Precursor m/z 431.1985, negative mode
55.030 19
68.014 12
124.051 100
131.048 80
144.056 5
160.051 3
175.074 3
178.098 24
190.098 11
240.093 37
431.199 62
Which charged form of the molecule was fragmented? [M-H]-
Formula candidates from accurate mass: C25H33ClO4 (-2.2 ppm), C24H33FN2S2 (-2.6 ppm), C18H32N4O6S (+3.5 ppm), C24H25FN6O (-3.7 ppm); 66 CHNOPSFCl formulas within 5 ppm
Anyone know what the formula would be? C24H25FN6O
Superclass/class: Organoheterocyclic compounds / Benzimidazoles
Please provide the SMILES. CN(c1nccc(=O)[nH]1)C1CCN(c2nc3ccccc3n2Cc2ccc(F)cc2)CC1
Identified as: Mizolastine
Which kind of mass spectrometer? Orbitrap ID-X
Collision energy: NCE 20/30/45/60 merged
